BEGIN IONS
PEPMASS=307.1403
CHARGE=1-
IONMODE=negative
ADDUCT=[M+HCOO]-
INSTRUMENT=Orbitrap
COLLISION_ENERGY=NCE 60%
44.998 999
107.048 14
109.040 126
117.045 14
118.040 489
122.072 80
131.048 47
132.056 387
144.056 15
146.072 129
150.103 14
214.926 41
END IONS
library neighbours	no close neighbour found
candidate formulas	C8H19ClN8 (-0.1 ppm), C13H26OS2 (-1.6 ppm), C8H18F4N4O (+1.6 ppm), C12H22O6 (+1.7 ppm), C13H18N4O2 (-3.4 ppm)
formula	C13H18N4O2
fragments	146.072 C8H8N3-; 132.056 C7H6N3-; 131.048 C7H5N3-; 122.072 C6H8N3-; 118.040 C6H4N3-
rdbe	7
name	3-cyclopropyl-1-[2-(morpholin-4-yl)pyridin-3-yl]urea
smiles	O=C(Nc1cccnc1N1CCOCC1)NC1CC1
